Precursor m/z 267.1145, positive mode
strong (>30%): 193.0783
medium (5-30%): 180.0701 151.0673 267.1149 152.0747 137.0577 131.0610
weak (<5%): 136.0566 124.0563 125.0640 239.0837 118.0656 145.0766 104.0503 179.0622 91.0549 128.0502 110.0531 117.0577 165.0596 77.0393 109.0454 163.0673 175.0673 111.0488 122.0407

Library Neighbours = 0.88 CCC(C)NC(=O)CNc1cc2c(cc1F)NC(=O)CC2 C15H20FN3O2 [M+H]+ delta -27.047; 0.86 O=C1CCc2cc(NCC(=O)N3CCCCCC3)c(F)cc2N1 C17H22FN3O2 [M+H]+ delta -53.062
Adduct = [M+H]+
Neutral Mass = 266.1067
Candidate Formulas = C13H15FN2O3 (+2.1 ppm), C11H20FO4P (-4.1 ppm), C12H20ClFO3 (-4.8 ppm), C13H15F5 (-8.1 ppm), C8H18N4O4S (+8.8 ppm); 21 CHNOPSFCl formulas within 10 ppm
Formula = C13H15FN2O3
Fragments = 239.0837 C11H12FN2O3+, 193.0783 C10H10FN2O+, 180.0701 C9H9FN2O+, 152.0747 C8H9FN2+, 151.0673 C8H8FN2+, 136.0566 C8H7FN+, 125.0640 C7H8FN+, 124.0563 C7H7FN+
Smiles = CCOC(=O)CNc1cc2c(cc1F)NC(=O)CC2
Instrument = Bruker timsTOF Pro 2
Collision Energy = stepped 20/40/60 eV
